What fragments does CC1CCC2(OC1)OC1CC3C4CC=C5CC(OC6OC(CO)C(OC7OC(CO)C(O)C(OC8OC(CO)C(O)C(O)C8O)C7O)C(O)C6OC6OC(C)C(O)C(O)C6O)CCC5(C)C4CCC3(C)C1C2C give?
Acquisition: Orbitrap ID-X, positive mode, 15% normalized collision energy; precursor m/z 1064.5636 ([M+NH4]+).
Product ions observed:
strong (>30%): 309.120 415.323
medium (5-30%): 129.055 147.066 273.099 397.314
